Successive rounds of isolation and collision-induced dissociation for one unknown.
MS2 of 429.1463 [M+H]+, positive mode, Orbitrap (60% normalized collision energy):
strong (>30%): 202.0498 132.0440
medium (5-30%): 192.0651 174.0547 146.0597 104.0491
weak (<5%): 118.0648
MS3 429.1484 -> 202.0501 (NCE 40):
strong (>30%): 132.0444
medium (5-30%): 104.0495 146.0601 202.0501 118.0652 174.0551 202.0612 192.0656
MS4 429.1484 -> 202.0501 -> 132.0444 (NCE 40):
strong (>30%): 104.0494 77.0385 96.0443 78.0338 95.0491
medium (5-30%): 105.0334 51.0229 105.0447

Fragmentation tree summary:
C22H25N2O5S+ -(C11H17NO2S)-> C11H8NO3+ -(C3H2O2)-> C8H6NO+
{"formula": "C22H24N2O5S", "smiles": "CCOC(=O)c1c(CC(C)C)csc1NC(=O)c1cccc(N2C(=O)CCC2=O)c1"}
